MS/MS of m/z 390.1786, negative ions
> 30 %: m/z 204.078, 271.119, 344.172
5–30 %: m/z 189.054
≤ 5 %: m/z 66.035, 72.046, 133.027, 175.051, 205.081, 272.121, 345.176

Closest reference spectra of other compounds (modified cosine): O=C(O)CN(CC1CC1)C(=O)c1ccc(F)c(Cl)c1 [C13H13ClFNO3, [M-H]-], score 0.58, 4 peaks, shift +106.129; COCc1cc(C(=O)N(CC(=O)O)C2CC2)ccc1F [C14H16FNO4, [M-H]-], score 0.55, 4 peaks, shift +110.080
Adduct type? [M+HCOO]-
Theoretical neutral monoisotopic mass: 345.1801
Anyone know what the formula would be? C17H23N5O3
For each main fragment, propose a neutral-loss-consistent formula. 344.172 C17H22N5O3-, 271.119 C14H15N4O2-, 204.078 C10H10N3O2-
What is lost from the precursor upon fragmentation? CH2O2 (formic acid from the adduct) to 344.172
Molecular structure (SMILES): CNC(=O)CC1(O)CCCN(C(=O)c2cnn(C)c2-n2cccc2)C1
Chemical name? 2-{3-hydroxy-1-[1-methyl-5-(1H-pyrrol-1-yl)-1H-pyrazole-4-carbonyl]piperidin-3-yl}-N-methylacetamide
Which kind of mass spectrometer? Bruker timsTOF Pro 2
CE: stepped 20/40/60 eV
CCS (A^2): 185.4
